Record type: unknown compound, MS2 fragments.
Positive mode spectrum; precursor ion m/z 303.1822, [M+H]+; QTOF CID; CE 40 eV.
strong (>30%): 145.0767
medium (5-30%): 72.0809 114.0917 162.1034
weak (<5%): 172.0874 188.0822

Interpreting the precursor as [M+H]+ gives M = 303.1822 - 1.0073, i.e. 302.1749 Da.
For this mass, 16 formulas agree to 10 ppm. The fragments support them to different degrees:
C13H23FN4O3 -1.6 ppm, 98%
C16H22N4O2 +2.1 ppm, 100%
C9H19FN10O +7.2 ppm, 100%
Parsimony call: C16H22N4O2 (+2.1 ppm, RDBE 8) beats C9H19FN10O, which covers the fragments equally but needs more heteroatom kinds.
Top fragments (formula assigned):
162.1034 C9H12N3+, loss of C7H11NO2
145.0767 C9H9N2+, loss of C7H14N2O2
114.0917 C6H12NO+, loss of C10H11N3O
72.0809 C4H10N+, loss of C12H13N3O2; valine immonium
Which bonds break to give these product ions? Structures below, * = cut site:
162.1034 *NCc1nc2ccccc2n1C
145.0767 *Cc1nc2ccccc2n1C
114.0917 *C(NC(C)=O)C(C)C
72.0809 *NC(*)C(C)C
Structure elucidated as CC(=O)NC(C(=O)NCc1nc2ccccc2n1C)C(C)C; its formula is C16H22N4O2.
